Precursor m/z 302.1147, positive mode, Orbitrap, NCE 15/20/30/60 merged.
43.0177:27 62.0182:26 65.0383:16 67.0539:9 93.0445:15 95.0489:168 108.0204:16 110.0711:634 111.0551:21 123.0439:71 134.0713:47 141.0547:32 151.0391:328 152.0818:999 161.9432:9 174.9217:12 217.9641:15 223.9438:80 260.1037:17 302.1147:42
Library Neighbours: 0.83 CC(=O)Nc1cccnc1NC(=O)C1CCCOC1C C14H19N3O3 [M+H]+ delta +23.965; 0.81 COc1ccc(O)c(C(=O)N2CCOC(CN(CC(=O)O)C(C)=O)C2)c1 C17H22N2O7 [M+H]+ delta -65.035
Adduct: [M+H]+
Neutral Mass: 301.1063
Formula: C15H15N3O4
Fragments: 151.0391 C8H7O3+, 123.0439 C7H7O2+, 95.0489 C6H7O+
Smiles: COc1ccc(Oc2ncccc2NC(C)=O)c(C(N)=O)c1
Name: 2-{[3-(acetylamino)-2-pyridinyl]oxy}-5-methoxybenzamide
